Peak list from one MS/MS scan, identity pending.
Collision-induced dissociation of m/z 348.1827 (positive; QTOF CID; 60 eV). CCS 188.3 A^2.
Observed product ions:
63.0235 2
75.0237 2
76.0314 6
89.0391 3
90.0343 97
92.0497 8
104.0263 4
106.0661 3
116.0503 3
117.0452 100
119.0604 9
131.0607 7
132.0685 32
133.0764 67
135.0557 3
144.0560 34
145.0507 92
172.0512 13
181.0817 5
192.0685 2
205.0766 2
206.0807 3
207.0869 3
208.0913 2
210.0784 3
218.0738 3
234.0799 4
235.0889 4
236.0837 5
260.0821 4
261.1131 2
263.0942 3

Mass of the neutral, [M+H]+ basis: 348.1827 - 1.0073 = 347.1754 Da
10 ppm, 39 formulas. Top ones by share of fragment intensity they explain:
C17H22FN5O2 -0.9 ppm, 96%
C20H21N5O +2.3 ppm, 98%
C18H26N3O2P -2.4 ppm, 79%
C19H26ClN3O -2.9 ppm, 79%
C17H25N5OS -7.4 ppm, 93%
The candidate C20H21N5O wins on explained fragment intensity; error +2.3 ppm, RDBE 13.
Formulas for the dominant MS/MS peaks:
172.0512 C9H6N3O+, loss of C11H16N2
144.0560 C8H6N3+, loss of C12H16N2O
133.0764 C8H9N2+, loss of C12H13N3O
132.0685 C8H8N2+, loss of C12H14N3O
119.0604 C7H7N2+, loss of C13H15N3O
117.0452 C7H5N2+, loss of C13H17N3O
90.0343 C6H4N+, loss of C14H18N4O
Structural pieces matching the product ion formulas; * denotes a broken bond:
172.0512 *C(=O)c1cccc(-n2cncn2)c1
144.0560 *c1cccc(-n2cncn2)c1
133.0764 *C1CN(*)c2ccccc2N1
132.0685 *C1CN(*)c2ccccc2N1
Structure: CC(C)C1CN(C(=O)c2cccc(-n3cncn3)c2)c2ccccc2N1 (C20H21N5O).
